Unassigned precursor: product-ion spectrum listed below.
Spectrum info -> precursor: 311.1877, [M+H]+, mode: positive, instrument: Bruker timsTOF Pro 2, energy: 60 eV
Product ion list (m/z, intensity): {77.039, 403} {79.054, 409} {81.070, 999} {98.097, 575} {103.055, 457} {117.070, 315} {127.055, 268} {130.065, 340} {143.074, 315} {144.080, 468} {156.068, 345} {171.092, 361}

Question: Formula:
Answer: C18H22N4O
Question: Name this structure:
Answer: N-{1-[3-(1H-pyrazol-1-yl)phenyl]ethyl}-2-azabicyclo[2.2.1]heptane-2-carboxamide
Question: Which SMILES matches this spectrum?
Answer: C12CCC(C1)CN2C(=O)NC(C)c1cccc(-n2cccn2)c1
